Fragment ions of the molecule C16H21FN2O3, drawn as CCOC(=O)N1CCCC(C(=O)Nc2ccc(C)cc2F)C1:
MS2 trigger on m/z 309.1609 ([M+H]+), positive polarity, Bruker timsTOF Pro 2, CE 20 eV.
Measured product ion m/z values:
m/z	norm. int.	label
263.1196	100	C14H16FN2O2+
156.1027	88	C8H14NO2+
184.0975	62	C9H14NO3+
235.1244	15	C13H16FN2O+
128.0709	15	C6H10NO2+
84.0809	14	C5H10N+
112.0760	11	C6H10NO+
309.1610	7	C16H22FN2O3+
220.1128	4	C13H15FNO+
112.1121	3	C7H14N+
291.1520	2	C16H20FN2O2+
Collision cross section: 171.4
